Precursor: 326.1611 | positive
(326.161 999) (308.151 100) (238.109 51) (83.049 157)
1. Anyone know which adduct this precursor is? [M+H]+
2. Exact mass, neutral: 325.1539
3. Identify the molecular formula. C17H19N5O2
4. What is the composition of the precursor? C17H20N5O2+
5. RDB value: 11
6. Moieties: alcohol; benzene ring; pyrazole; pyrimidine
7. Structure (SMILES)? Cc1nc(NCC2(O)CCOC2)c2cnn(-c3ccccc3)c2n1
8. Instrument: Orbitrap ID-X
9. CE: 20% (normalized)
